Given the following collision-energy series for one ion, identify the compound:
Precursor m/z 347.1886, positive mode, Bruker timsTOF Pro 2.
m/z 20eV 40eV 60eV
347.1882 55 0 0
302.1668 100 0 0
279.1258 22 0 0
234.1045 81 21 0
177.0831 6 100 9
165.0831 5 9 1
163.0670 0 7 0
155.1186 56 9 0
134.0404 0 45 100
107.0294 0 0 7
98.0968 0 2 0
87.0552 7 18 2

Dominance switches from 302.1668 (C17H21FN3O+) to 134.0404 (C8H5FN+) across the collision energy range.
{"adduct": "[M+H]+", "fragments": "302.1668 C17H21FN3O+, 279.1258 C13H16FN4O2+, 234.1045 C12H13FN3O+, 177.0831 C10H10FN2+, 155.1186 C8H15N2O+, 134.0404 C8H5FN+, 87.0552 C3H7N2O+", "formula": "C18H23FN4O2", "smiles": "CN(Cc1cc(C#N)ccc1F)C(=O)CN(CC(N)=O)C1CCCC1", "name": "2-[(carbamoylmethyl)(cyclopentyl)amino]-N-[(5-cyano-2-fluorophenyl)methyl]-N-methylacetamide"}
